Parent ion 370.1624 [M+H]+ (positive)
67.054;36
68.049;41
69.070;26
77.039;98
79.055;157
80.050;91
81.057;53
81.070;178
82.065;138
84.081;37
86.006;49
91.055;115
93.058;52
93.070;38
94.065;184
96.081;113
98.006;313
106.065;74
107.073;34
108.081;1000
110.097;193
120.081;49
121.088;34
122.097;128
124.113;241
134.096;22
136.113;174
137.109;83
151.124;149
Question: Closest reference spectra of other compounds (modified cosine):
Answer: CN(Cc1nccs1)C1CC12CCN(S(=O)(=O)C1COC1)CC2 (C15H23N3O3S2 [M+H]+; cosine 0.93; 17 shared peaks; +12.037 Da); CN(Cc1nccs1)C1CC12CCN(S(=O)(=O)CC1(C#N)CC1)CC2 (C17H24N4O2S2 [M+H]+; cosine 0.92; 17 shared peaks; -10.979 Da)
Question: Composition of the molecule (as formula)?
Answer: C17H27N3O2S2
Question: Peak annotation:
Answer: 124.113 C8H14N+; 108.081 C7H10N+; 98.006 C4H4NS+
Question: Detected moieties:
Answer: tertiary amine; sulfonamide; piperidine; thiazole
Question: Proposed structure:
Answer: C=CCCCS(=O)(=O)N1CCC2(CC1)CC2N(C)Cc1nccs1
Question: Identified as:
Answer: N-methyl-6-(pent-4-ene-1-sulfonyl)-N-[(1,3-thiazol-2-yl)methyl]-6-azaspiro[2.5]octan-1-amine
Question: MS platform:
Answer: Bruker timsTOF Pro 2
Question: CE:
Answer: 60 eV
Question: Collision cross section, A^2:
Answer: 183.1
